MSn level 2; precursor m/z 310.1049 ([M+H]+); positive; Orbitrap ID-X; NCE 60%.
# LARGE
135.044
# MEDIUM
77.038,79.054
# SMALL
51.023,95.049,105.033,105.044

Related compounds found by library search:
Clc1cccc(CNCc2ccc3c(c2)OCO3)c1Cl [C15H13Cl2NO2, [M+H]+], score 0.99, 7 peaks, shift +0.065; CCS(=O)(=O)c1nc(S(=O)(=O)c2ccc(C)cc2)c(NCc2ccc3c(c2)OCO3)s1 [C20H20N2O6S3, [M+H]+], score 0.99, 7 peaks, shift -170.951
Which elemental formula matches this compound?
C16H14F3NO2
MS2 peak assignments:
135.044 C8H7O2+; 105.033 C7H5O+; 95.049 C6H7O+; 79.054 C6H7+; 77.038 C6H5+
Assigned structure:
FC(F)(F)c1ccccc1CNCc1ccc2c(c1)OCO2
